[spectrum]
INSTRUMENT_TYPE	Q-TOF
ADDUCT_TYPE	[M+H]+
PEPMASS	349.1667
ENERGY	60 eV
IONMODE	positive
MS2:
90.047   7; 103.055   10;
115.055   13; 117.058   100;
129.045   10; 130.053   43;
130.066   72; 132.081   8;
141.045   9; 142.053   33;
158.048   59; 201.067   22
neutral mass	348.1586
precursor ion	C20H21N4O2+
fragments	158.048 C9H6N2O+; 130.066 C9H8N+; 117.058 C8H7N+
formula	C20H20N4O2
groups	amide, methoxy, benzene ring, pyridine, pyrazole
smiles	O=C(NCC1CC1c1cccnc1)c1ccn(-c2ccc(OC)cc2)n1
